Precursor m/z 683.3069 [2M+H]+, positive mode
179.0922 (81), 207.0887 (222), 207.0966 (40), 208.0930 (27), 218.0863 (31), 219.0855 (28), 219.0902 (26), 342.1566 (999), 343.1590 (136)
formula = C17H19N5O3
fragments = 342.1566 C17H20N5O3+; 207.0887 C9H11N4O2+; 179.0922 C8H11N4O+
smiles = c1(N2CC(C(=O)Nc3nncn3C3CC3)CC2=O)ccc(OC)cc1
instrument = Bruker timsTOF Pro 2
collision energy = 40 eV
ccs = 248.5
